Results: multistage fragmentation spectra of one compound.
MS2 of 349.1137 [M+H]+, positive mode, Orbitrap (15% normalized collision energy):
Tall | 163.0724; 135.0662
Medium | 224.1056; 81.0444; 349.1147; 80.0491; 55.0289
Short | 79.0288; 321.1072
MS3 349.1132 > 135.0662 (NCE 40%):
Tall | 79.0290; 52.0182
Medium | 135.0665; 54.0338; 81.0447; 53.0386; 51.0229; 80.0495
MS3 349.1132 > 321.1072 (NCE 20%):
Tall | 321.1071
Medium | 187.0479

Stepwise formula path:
C14H12F3N8+ -(N2)-> C14H12F3N6+
FORMULA	C14H11F3N8
SMILES	FC(F)(F)c1nc2ccccc2n1CCNc1ccc2nnnn2n1
